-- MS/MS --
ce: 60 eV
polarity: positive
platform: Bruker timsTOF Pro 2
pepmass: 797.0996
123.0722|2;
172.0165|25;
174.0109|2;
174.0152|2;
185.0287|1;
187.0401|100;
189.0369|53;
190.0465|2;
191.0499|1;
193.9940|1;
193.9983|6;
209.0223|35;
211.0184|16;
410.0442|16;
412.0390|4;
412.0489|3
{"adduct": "[2M+Na]+", "formula": "C16H18ClNO6S", "fragments": "193.9983 C7H6ClNNaO2+; 172.0165 C7H7ClNO2+", "smiles": "COc1ccc(OC)c(S(=O)(=O)Nc2cc(OC)c(Cl)cc2OC)c1"}
